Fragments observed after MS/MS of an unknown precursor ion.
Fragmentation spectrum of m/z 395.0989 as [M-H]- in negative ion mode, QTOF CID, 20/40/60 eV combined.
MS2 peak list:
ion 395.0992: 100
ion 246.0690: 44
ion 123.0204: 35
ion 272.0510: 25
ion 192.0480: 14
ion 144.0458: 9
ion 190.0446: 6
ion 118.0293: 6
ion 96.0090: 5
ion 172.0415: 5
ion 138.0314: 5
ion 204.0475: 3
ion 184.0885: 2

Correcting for [M-H]-, the parent compound comes out at 395.0989 + 1.0073 = 396.1062 Da.
Formula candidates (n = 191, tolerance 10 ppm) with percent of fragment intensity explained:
C14H17ClN8O4 +0.1 ppm, 100%
C13H17N8O5P +0.6 ppm, 100%
C14H16F4N4O5 +1.2 ppm, 100%
C20H17FN4O2S +1.4 ppm, 100%
Equally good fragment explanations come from C20H17FN4O2S and C14H17ClN8O4. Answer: C20H17FN4O2S, with +1.4 ppm error and RDBE 14.
With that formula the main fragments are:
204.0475 C11H7FNO2-, loss of C9H9N3S
190.0446 C9H8N3S-, loss of C11H8FNO2
172.0415 C10H6NO2-, loss of C10H10FN3S
144.0458 C9H6NO-, loss of C11H10FN3OS
123.0204 C5H3N2O2-, loss of C15H13FN2S
118.0293 C7H4NO-, loss of C13H12FN3OS
96.0090 C4H2NO2-, loss of C16H14FN3S
Substructures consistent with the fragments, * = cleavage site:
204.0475 *C(=O)C1CC(=O)N(c2ccccc2F)C1
190.0446 *Nc1nnc(Cc2ccccc2)s1
123.0204 *NC(=O)C1CC(=O)N(*)C1
Formula C20H17FN4O2S - structure O=C(Nc1nnc(Cc2ccccc2)s1)C1CC(=O)N(c2ccccc2F)C1.
